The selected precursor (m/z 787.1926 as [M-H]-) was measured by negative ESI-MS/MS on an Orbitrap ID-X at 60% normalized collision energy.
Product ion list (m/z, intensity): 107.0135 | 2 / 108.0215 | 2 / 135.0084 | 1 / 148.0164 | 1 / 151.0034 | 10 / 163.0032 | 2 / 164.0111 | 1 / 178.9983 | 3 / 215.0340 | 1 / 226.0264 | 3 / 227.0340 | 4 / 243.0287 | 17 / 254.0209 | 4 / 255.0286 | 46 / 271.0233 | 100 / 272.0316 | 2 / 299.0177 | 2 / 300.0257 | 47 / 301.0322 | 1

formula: C33H40O22
np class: Shikimates and Phenylpropanoids / Flavonoids
groups: phenol; alcohol; glycoside; benzene ring
smiles: O=c1c(OC2OC(CO)C(O)C(O)C2OC2OC(CO)C(O)C(O)C2OC2OC(CO)C(O)C(O)C2O)c(-c2ccc(O)c(O)c2)oc2cc(O)cc(O)c12
main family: Fabaceae
